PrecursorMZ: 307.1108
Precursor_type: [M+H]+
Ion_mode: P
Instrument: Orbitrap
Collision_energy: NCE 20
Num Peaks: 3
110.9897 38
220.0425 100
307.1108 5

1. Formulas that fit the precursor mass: C15H18N2O3S (-0.9 ppm), C15H15F5O (-2.6 ppm), C23H14O (-3.1 ppm), C8H15FN8O2S (+4.1 ppm), C15H21ClF2S (+4.8 ppm); 29 CHNOPSFCl formulas within 5 ppm
2. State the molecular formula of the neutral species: C15H18N2O3S
3. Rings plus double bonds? 8
4. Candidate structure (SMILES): O=C(NCC(c1ccco1)N1CCOCC1)c1ccsc1
